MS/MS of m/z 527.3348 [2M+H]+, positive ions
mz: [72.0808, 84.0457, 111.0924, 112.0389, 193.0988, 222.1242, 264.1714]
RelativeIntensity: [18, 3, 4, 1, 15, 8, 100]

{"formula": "C14H21N3O2", "fragments": "264.1714 C14H22N3O2+; 222.1242 C11H16N3O2+; 193.0988 C10H13N2O2+; 111.0924 C6H11N2+; 72.0808 C4H10N+", "smiles": "CC(C)N1CC(C(=O)N(CCC#N)C2CC2)CC1=O", "instrument": "Bruker timsTOF Pro 2", "collision_energy": "20/40/60 eV combined", "ccs": "227.7"}
